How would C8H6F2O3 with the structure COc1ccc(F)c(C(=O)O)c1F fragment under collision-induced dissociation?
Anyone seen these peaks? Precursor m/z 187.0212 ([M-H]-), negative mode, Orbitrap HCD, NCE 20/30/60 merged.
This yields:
{143.031, 100} C7H5F2O-;{123.025, 37} C7H4FO-;{128.008, 28} C6H2F2O-
